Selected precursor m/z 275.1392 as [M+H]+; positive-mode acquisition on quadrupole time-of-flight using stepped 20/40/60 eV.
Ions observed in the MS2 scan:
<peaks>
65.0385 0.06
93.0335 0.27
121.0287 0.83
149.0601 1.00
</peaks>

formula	C15H18N2O3
smiles	CCOc1ccc(C(=O)N(C)Cc2cc(C)on2)cc1
